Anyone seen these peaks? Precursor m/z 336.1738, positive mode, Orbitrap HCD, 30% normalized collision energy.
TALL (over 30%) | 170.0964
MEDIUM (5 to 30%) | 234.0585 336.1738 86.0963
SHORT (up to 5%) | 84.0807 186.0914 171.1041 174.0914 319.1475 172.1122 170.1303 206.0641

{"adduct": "[M+H]+", "candidate_formulas": "C16H27ClFNO3 (+0.5 ppm), C17H25N3O2S (-0.7 ppm), C19H26ClNO2 (+3.9 ppm); 16 CHNOPSFCl formulas within 5 ppm", "formula": "C17H25N3O2S", "class": "Benzenoids > Naphthalenes > Naphthalene sulfonic acids and derivatives", "smiles": "CN(C)c1cccc2c(S(=O)(=O)NCCCCCN)cccc12", "name": "Dansylcadaverine"}
